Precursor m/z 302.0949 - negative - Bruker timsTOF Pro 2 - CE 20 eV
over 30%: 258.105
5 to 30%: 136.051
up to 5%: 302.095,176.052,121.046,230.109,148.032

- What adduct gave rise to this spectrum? [M-H]-
- State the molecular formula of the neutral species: C15H14FN3O3
- Which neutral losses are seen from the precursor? CO2 (carbon dioxide) to 258.105
- Tentative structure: Cc1n[nH]c(C)c1NC(=O)C1Cc2ccc(F)cc2C(=O)O1
